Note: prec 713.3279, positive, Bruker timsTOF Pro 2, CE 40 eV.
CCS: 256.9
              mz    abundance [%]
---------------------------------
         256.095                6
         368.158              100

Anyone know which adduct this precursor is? [2M+Na]+
What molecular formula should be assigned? C18H23N3O4
Which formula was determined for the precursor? C36H46N6NaO8+
Q: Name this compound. 2-(4-methoxyphenyl)-1-{2-[5-(propan-2-yl)-1,2,4-oxadiazol-3-yl]morpholin-4-yl}ethan-1-one
Propose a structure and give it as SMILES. COc1ccc(CC(=O)N2CCOC(c3noc(C(C)C)n3)C2)cc1
